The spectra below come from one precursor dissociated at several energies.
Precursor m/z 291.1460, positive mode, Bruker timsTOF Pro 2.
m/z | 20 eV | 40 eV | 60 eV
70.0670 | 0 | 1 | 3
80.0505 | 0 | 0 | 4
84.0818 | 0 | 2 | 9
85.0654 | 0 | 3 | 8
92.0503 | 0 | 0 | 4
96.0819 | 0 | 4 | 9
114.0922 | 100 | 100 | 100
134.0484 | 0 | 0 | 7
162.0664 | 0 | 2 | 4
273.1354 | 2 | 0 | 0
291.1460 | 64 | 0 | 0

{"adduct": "[M+H]+", "fragments": "114.0922 C6H12NO+", "formula": "C14H18N4O3", "smiles": "O=C(CN1CCCC1CO)Nc1ccc2[nH]c(=O)[nH]c2c1"}
